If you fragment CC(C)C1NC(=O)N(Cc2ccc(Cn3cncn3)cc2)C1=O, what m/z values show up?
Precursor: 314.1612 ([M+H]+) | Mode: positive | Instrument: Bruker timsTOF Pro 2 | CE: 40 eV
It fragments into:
strong (>30%): 146.061 [C9H8NO+] 245.129 [C14H17N2O2+] 91.055 [C7H7+]
medium (5-30%): 118.066 [C8H8N+] 128.050 [C9H6N+] 120.081 [C8H10N+] 103.055 [C8H7+] 143.082 [C6H11N2O2+]
CCS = 179.8
